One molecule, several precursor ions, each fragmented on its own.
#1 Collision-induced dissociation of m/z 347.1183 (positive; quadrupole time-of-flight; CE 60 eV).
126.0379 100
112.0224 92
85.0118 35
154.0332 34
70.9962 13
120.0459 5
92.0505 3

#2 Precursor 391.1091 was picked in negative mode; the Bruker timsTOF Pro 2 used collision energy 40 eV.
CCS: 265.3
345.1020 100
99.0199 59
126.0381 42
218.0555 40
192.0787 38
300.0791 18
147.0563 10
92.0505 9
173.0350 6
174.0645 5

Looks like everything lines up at 346.1110 from 347.1183 as [M+H]+, 346.1109 from 391.1091 as [M+HCOO]- neutral.
Formula: C16H18N4O3S
Fragments: from the [M+HCOO]- precursor, 345.1020 C16H17N4O3S-, 218.0555 C10H8N3O3-, 192.0787 C9H10N3O2-, 126.0381 C6H8NS-, 99.0199 C3H3N2O2-
Smiles: Cc1nc(CCC(=O)Nc2ccc(C(=O)NCC(N)=O)cc2)cs1
